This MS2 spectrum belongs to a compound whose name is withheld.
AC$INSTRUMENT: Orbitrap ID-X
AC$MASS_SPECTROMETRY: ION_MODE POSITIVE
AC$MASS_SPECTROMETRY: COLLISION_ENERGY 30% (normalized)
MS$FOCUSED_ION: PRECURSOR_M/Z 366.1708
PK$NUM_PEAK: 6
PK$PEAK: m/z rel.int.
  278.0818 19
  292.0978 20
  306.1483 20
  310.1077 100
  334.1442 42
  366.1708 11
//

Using [M+H-H2O]+, the arithmetic 366.1708 + 17.0033 gives 383.1741 Da for M.
Mass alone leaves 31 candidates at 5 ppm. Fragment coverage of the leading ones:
C22H25NO5 +2.1 ppm, 100%
C14H26F5NO5 +2.5 ppm, 100%
C12H23F2N7O5 +3.2 ppm, 100%
Coverage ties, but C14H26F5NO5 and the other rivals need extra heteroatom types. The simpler C22H25NO5 is right (+2.1 ppm; RDBE 11).
Diagnostic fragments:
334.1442 C21H20NO3+, loss of methanol (CH4O)
310.1077 C18H16NO4+, loss of butene (C4H8)
306.1483 C20H20NO2+, loss of C2H4O2
292.0978 C18H14NO3+, loss of C4H10O
278.0818 C17H12NO3+, loss of C5H12O
The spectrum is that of peniprequinolone, C22H25NO5, SMILES COc1ccc(C2(O)c3c(ccc(CC=C(C)C)c3O)NC(=O)C2OC)cc1.
State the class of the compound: Quinolines and derivatives / Phenylquinolines
